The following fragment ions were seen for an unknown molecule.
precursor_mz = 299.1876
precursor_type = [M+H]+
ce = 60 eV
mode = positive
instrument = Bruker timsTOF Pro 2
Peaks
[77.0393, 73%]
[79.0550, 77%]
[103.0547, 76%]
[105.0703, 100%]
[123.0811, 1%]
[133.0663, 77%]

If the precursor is [M+H]+, then M = 299.1876 - 1.0073 = 298.1803 Da.
Formula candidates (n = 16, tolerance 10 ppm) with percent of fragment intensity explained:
C14H23FN4O2 -0.6 ppm, 100%
C15H27N2O2P -2.3 ppm, 100%
C17H22N4O +3.2 ppm, 100%
C14H26N4OS -8.1 ppm, 100%
C10H19FN10 +8.4 ppm, 81%
Rather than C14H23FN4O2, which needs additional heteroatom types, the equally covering C17H22N4O is selected (+3.2 ppm, RDBE 9).
Major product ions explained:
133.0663 C9H9O+, loss of C8H14N4
105.0703 C8H9+, loss of C9H14N4O
103.0547 C8H7+, loss of C9H16N4O
79.0550 C6H7+, loss of C11H16N4O
77.0393 C6H5+, loss of C11H18N4O; phenyl
Substructure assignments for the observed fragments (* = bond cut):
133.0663 *C(=O)c1ccc(CC)cc1
105.0703 *c1ccc(CC)cc1
103.0547 *c1ccc(CC)cc1
79.0550 *c1ccc(*)cc1
Confirmed: CCc1ccc(C(=O)N2CCCC(c3nncn3C)C2)cc1 (C17H22N4O).
